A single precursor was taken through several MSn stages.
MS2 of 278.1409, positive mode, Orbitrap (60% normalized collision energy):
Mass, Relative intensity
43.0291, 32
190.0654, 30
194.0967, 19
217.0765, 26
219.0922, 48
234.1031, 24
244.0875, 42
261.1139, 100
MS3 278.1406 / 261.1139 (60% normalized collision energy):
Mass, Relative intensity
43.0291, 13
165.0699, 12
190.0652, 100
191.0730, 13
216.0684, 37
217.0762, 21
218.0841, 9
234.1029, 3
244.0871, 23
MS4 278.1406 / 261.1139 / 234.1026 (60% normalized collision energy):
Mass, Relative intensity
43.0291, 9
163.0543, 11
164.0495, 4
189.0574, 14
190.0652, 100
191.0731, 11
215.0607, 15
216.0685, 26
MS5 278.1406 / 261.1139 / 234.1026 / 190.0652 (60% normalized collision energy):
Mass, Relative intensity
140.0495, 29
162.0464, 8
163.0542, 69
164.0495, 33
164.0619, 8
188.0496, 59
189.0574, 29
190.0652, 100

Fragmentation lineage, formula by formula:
C16H16N5+, minus H3N gives C16H13N4+, minus CHN gives C15H12N3+, minus CH4N2 gives C14H8N+
Adduct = [M+H]+
Formula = C16H15N5
Class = Indoles and derivatives / Indoles
Smiles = N=C(N)c1ccc(-c2cc3ccc(C(=N)N)cc3[nH]2)cc1
Name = dapi
